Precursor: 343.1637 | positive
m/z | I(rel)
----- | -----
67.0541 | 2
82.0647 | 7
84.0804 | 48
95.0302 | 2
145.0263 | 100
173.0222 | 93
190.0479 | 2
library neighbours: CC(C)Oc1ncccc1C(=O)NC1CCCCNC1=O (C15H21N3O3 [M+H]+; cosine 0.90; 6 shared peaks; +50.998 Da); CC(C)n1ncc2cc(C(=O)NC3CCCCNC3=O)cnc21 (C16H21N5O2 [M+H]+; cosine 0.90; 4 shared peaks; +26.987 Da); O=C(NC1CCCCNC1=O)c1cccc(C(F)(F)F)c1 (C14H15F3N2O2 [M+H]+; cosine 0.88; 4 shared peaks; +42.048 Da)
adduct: [M+H]+
formula: C17H21F3N2O2
diagnostic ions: 84.0804 = tetrahydropyridinium (piperidine type)
groups: amide, benzene ring, piperidine, trifluoromethyl
smiles: CC(C)C(=O)N1CCC(NC(=O)c2ccc(C(F)(F)F)cc2)CC1
instrument: Bruker timsTOF Pro 2
collision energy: 60 eV
ccs: 183.5
